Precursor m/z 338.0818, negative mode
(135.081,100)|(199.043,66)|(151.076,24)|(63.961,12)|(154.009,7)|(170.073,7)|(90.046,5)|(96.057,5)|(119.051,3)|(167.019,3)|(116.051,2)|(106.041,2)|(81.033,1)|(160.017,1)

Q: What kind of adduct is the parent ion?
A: [M-H]-
Q: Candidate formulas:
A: C14H17N3O5S (+0.5 ppm), C11H15F2N3O7 (+3.7 ppm), C10H10F5N7O (+7.0 ppm); 86 CHNOPSFCl formulas within 10 ppm
Q: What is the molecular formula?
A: C14H17N3O5S
Q: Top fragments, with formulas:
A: 199.043 C9H11O3S-; 135.081 C9H11O-; 63.961 O2S-
Q: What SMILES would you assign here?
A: COCCc1ccc(S(=O)(=O)Nc2cnn(C)c2C(=O)O)cc1
Q: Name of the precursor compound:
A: 4-[4-(2-methoxyethyl)benzenesulfonamido]-1-methyl-1H-pyrazole-5-carboxylic acid
Q: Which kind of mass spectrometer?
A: Bruker timsTOF Pro 2
Q: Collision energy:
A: 60 eV
Q: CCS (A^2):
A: 172.8
